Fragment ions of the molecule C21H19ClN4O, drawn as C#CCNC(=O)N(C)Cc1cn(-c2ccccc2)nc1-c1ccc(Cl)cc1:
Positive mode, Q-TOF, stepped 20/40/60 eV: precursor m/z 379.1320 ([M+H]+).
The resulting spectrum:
104.051|4
117.058|4
130.066|8
138.011|4
155.061|4
164.027|8
231.093|15
232.100|23
250.043|4
255.069|15
267.069|39
298.112|16
379.133|100
